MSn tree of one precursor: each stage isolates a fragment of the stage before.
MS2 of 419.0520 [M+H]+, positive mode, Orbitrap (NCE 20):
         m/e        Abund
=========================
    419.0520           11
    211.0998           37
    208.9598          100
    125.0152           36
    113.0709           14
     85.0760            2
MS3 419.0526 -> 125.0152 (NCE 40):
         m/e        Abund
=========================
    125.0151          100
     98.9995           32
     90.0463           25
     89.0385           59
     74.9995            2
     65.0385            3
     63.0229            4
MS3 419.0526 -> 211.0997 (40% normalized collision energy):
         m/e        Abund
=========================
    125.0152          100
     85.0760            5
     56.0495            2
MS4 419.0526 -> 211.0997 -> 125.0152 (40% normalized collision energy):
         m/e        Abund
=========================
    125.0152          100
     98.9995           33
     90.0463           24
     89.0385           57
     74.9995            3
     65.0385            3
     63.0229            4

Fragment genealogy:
C20H21BrClN2O+ -(C13H15BrN2O)-> C7H6Cl+
C20H21BrClN2O+ -(C9H5BrO)-> C11H16ClN2+ -(C4H10N2)-> C7H6Cl+
Neutral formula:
C20H20BrClN2O
Compound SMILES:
O=C(C=Cc1ccc(Br)cc1)N1CCN(Cc2ccc(Cl)cc2)CC1
